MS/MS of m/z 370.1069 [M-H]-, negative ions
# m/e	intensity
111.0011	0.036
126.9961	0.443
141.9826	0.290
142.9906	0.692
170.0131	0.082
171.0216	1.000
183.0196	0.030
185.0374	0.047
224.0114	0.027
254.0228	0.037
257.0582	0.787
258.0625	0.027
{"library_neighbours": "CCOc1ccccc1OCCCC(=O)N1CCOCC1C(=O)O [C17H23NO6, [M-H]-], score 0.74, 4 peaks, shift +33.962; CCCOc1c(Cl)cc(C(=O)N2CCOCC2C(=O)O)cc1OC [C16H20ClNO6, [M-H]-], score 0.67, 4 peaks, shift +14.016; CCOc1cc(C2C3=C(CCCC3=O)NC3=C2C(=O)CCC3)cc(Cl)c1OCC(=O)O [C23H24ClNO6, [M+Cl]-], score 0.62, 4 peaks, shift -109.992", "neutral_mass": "371.1136", "formula": "C17H22ClNO6", "smiles": "CCCOc1c(Cl)cc(C(=O)N2CCOCC2C(=O)O)cc1OCC", "instrument": "Bruker timsTOF Pro 2", "collision_energy": "40 eV", "ccs": "188.3"}
